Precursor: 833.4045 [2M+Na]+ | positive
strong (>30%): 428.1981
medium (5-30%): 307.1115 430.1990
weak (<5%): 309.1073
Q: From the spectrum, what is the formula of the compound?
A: C21H31N3O3S
Q: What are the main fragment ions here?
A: 428.1981 C21H31N3NaO3S+
Q: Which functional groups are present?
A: amide; sulfonamide; benzene ring; piperidine
Q: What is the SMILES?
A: CC1CCN(S(=O)(=O)N2CCC(C(=O)N3CCc4ccccc4C3)CC2)CC1
Q: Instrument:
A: Bruker timsTOF Pro 2
Q: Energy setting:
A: 60 eV
Q: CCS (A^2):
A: 286.1
